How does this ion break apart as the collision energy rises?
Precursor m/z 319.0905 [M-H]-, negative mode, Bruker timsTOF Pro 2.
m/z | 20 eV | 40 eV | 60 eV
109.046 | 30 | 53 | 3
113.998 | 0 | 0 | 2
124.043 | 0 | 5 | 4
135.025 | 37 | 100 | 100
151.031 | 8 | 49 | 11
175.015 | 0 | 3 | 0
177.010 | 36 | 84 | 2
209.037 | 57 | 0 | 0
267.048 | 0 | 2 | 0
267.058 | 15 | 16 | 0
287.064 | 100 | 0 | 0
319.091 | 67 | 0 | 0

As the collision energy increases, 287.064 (C15H9F2N2O2-) gives way to 135.025 (C8H4FO-) as the dominant ion.
Formula	C16H14F2N2O3
Smiles	c1cc(F)c(NC(=O)OC)cc1NC(=O)Cc1ccc(F)cc1
Name	methyl N-{2-fluoro-5-[2-(4-fluorophenyl)acetamido]phenyl}carbamate
